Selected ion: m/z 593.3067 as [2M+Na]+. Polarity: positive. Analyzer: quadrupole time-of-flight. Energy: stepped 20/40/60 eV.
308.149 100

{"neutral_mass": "285.1590", "formula": "C15H19N5O", "fragments": "308.149 C15H19N5NaO+", "smiles": "Cn1ncnc1CNC(=O)NC1CC(c2ccccc2)C1"}
